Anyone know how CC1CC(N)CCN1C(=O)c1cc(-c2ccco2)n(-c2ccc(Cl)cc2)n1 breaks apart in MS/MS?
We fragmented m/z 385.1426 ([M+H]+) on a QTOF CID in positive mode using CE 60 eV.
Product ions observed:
98.0970 [9%] C6H12N+ / 106.0294 [14%] C6H4NO+ / 179.0614 [100%] / 180.0682 [59%] C12H8N2+ / 207.0565 [9%]
208.0640 [71%] / 236.0586 [8%] / 271.0274 [72%] C14H8ClN2O2+
